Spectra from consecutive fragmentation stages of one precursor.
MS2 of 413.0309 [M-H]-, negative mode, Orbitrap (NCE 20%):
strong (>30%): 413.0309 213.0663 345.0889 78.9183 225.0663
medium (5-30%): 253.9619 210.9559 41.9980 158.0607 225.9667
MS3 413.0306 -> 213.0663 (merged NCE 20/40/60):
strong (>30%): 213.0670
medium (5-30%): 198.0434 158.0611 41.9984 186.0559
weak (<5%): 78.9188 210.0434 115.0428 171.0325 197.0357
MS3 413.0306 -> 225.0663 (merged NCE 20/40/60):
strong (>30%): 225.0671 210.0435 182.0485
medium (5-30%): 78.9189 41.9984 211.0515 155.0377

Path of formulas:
C20H15BrFN2O2- -(C8H6BrF)-> C12H9N2O2-
C20H15BrFN2O2- -(C7H6BrF)-> C13H9N2O2-
formula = C20H16BrFN2O2
smiles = Cn1cc(C(=O)NC2CC2c2ccc(Br)c(F)c2)c2ccccc2c1=O
name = N-[(1R,2S)-2-(4-bromo-3-fluorophenyl)cyclopropyl]-2-methyl-1-oxo-1,2-dihydroisoquinoline-4-carboxamide
